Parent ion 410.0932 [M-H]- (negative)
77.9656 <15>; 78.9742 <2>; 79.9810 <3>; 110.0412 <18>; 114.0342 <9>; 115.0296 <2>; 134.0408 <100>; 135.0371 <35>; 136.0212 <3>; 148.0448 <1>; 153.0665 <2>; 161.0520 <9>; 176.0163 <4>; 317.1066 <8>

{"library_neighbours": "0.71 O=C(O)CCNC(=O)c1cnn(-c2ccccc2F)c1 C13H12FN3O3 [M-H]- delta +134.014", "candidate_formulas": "C15H20ClF2N3O6 (-1.0 ppm), C16H18FN5O5S (-1.9 ppm), C12H20ClFN7O4P (+4.3 ppm), C13H28Cl2NO7P (+5.9 ppm); 201 CHNOPSFCl formulas within 10 ppm", "formula": "C16H18FN5O5S", "precursor_ion": "C16H17FN5O5S-", "fragments": "317.1066 C15H14FN4O3-, 161.0520 C9H6FN2-, 77.9656 NO2S-", "smiles": "COc1cc(=O)c(C(=O)N2CCN(S(N)(=O)=O)CC2)nn1-c1ccc(F)cc1", "instrument": "Bruker timsTOF Pro 2", "collision_energy": "60 eV", "ccs": "200.3"}
